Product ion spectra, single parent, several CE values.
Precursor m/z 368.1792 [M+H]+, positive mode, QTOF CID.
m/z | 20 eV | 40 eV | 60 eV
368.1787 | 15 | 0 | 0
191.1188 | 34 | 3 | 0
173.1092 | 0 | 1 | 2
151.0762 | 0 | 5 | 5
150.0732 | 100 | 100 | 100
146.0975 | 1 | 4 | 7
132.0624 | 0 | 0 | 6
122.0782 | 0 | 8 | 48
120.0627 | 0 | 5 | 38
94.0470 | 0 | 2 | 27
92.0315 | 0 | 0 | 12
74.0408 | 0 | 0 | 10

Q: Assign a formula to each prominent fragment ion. 150.0732 C6H10F2NO+, 122.0782 C5H10F2N+, 120.0627 C5H8F2N+, 94.0470 C3H6F2N+, 92.0315 C3H4F2N+
Suggest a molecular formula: C18H23F2N3O3
Structure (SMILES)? O=C(NC1CCCN(c2ccccc2)C1=O)C1COCCN1CC(F)F
Identity: 4-(2,2-difluoroethyl)-N-(2-oxo-1-phenylpiperidin-3-yl)morpholine-3-carboxamide
